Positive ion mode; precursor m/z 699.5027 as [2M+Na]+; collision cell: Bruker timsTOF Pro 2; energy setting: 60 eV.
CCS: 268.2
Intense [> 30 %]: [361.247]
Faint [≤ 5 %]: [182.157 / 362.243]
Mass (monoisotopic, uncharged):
338.2569
MolecularFormula:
C19H34N2O3
Determine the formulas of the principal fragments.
361.247 C19H34N2NaO3+
Structure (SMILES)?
CC(NC(=O)CCC1CCCCO1)C1(N2CCOCC2)CCCC1
